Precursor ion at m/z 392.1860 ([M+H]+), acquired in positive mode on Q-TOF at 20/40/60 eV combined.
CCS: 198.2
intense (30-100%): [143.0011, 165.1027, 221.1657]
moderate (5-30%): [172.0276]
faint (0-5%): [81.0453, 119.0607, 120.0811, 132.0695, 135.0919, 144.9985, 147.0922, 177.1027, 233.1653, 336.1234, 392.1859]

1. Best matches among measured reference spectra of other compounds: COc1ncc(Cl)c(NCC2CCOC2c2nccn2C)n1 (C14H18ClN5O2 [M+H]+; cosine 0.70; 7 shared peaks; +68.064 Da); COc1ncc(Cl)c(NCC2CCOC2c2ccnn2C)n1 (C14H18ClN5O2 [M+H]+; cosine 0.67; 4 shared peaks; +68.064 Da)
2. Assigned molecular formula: C19H26ClN5O2
3. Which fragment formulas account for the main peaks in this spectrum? 221.1657 C13H21N2O+, 172.0276 C6H7ClN3O+, 165.1027 C9H13N2O+, 143.0011 C5H4ClN2O+, 81.0453 C4H5N2+
4. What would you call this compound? 1-(1-tert-butyl-1H-pyrazol-4-yl)-2-(4-chloro-1-methyl-1H-pyrazole-3-carbonyl)-7-oxa-2-azaspiro[3.5]nonane
5. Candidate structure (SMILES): Cn1cc(Cl)c(C(=O)N2CC3(CCOCC3)C2c2cnn(C(C)(C)C)c2)n1
